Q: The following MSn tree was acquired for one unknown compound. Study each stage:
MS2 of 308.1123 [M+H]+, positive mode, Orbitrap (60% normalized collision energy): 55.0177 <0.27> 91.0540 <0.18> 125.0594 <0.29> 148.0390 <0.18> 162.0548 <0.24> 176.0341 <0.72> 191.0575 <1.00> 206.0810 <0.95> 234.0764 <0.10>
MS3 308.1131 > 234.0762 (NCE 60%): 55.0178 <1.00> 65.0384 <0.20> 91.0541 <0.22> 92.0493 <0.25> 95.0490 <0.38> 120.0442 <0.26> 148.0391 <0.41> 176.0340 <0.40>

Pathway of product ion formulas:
C15H18NO6+ -(C3H6O2)-> C12H12NO4+
FORMULA	C15H17NO6
SMILES	CCOC(=O)c1cc(-c2c(OC)cc(OC)cc2OC)no1
